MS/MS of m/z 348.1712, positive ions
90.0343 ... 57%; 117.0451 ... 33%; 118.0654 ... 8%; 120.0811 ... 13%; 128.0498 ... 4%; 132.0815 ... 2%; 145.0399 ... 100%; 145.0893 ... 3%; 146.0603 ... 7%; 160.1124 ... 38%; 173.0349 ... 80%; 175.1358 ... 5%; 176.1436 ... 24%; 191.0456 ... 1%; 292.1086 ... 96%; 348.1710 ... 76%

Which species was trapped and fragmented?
[M+H]+
So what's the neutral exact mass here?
347.1634
What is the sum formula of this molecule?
C21H21N3O2
The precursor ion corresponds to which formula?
C21H22N3O2+
Functional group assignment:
amide; benzene ring
SMILES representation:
CC(C)(C)c1ccc2c(c1)CCN2C(=O)c1n[nH]c(=O)c2ccccc12
Instrument:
Bruker timsTOF Pro 2
Collision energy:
stepped 20/40/60 eV
Collision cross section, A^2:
281.8
